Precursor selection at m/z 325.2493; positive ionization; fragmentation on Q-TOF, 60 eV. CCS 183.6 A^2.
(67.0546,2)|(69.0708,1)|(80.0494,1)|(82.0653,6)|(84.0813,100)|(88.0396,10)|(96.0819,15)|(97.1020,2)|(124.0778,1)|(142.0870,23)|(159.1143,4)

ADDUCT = [M+H]+
NEUTRAL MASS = 324.2413
FORMULA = C18H32N2O3
FRAGMENTS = 142.0870 C7H12NO2+; 96.0819 C6H10N+; 88.0396 C3H6NO2+; 84.0813 C5H10N+; 82.0653 C5H8N+
SMILES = CC(C)C(=O)NC1CCN(C(=O)COC2CCCCC2C)CC1
